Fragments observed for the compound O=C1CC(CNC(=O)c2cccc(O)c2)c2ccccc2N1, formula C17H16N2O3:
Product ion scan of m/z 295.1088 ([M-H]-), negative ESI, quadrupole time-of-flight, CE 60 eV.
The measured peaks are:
STRONG [above 30% of base peak]: [144.046]
MEDIUM [5-30%]: [92.026 / 93.034 / 116.051 / 128.051 / 131.037 / 146.061 / 148.041]
WEAK [below 5%]: [134.039 / 134.047 / 162.037]
